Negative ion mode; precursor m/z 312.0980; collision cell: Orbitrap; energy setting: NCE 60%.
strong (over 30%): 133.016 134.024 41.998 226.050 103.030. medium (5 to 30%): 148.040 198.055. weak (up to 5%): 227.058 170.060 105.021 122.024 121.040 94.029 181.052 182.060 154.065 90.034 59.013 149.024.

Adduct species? [M-H]-
What's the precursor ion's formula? C16H14N3O4-
Formula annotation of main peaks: 148.040 C8H6NO2-, 103.030 C6H3N2-, 41.998 CNO-
The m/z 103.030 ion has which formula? C6H3N2-
Neutral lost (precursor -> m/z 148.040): C8H8N2O2
Q: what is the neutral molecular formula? C16H15N3O4
Total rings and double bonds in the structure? 11
Which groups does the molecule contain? ester, amide, methoxy, benzene ring, pyridine
Please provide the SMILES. COc1cc(C=NNC(=O)c2ccncc2)ccc1OC(C)=O
